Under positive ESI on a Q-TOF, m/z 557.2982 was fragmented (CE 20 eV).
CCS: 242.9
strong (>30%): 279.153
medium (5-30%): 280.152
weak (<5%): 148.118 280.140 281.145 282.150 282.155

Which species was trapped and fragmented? [2M+H]+. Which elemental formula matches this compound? C15H22N2OS. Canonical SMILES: CC(C)Nc1ccc(CC(=O)N2CCSCC2)cc1. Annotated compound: 2-{4-[(propan-2-yl)amino]phenyl}-1-(thiomorpholin-4-yl)ethan-1-one.
